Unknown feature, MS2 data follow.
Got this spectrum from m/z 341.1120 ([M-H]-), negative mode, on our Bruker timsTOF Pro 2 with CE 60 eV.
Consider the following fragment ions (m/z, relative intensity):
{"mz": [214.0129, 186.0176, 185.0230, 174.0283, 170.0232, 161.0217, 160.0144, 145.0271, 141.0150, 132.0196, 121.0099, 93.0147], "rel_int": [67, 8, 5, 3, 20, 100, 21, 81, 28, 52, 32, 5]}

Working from [M-H]-: M = 341.1120 + 1.0073 = 342.1193 Da.
Even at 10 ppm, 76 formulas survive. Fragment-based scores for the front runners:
C16H17F3N2O3 +0.4 ppm, 100%
C14H14N8O3 +1.1 ppm, 99%
C12H16F2N8S +1.8 ppm, 95%
C11H15FN8O4 -2.2 ppm, 100%
No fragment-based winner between C16H17F3N2O3 and C11H15FN8O4; C16H17F3N2O3 is assigned (+0.4 ppm, RDBE 8).
Breaking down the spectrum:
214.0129 C9H3F3NO2-, loss of C7H13NO
161.0217 C7H4F3O-, loss of C9H12N2O2
160.0144 C7H3F3O-, loss of C9H13N2O2
145.0271 C7H4F3-, loss of C9H12N2O3
132.0196 C6H3F3-, loss of C10H13N2O3
Correct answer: C=CCOc1ccc(C(F)(F)F)cc1C(=O)NC1CCC(=O)NC1 with formula C16H17F3N2O3
